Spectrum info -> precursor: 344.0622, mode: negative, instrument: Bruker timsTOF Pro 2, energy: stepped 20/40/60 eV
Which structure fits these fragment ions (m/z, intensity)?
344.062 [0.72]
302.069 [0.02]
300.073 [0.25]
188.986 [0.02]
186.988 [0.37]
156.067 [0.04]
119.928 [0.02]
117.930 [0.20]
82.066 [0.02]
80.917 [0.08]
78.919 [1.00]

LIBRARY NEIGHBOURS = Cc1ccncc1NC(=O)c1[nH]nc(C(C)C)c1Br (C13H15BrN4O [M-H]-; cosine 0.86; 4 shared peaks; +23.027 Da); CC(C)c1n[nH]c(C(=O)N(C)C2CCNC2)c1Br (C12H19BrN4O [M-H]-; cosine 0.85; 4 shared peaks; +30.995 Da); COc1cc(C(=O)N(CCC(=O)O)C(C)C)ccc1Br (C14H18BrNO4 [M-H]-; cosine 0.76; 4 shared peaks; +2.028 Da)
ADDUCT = [M-H]-
FORMULA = C13H20BrN3O3
PRECURSOR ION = C13H19BrN3O3-
FRAGMENTS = 300.073 C12H19BrN3O-, 186.988 C6H8BrN2-, 78.919 Br-
NEUTRAL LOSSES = CO2 (carbon dioxide) to 300.073
RDBE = 5
SMILES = CCC(C)C(NC(=O)c1[nH]nc(C(C)C)c1Br)C(=O)O
